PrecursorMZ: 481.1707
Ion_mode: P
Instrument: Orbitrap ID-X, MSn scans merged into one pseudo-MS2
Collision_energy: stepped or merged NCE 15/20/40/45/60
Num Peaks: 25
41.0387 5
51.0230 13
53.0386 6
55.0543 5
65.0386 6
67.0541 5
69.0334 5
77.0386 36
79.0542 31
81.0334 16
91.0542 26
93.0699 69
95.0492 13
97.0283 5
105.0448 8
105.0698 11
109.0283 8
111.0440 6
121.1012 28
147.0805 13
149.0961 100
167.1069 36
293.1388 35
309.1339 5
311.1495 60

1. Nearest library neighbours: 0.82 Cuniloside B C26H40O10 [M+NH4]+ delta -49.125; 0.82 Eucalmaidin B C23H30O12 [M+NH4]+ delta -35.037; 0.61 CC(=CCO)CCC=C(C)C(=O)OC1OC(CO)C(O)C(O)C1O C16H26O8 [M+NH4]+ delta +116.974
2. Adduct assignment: [M+H-H2O]+
3. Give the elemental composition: C23H30O12
4. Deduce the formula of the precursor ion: C23H29O11+
5. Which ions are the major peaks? 311.1495 C16H23O6+; 149.0961 C10H13O+; 93.0699 C7H9+
6. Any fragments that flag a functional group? 77.0386 = phenyl
7. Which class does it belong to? Hydrolyzable tannins
8. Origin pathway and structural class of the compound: Shikimates and Phenylpropanoids; Phenolic acids (C6-C1)
9. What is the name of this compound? cypellocarpin A
10. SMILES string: C(=O)(OCC1OC(Oc2cc(C(=O)O)cc(O)c2O)C(O)C(O)C1O)C1=CCC(C(C)(C)O)CC1
11. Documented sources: Eucalyptus globulus, Eucalyptus cypellocarpa, among others
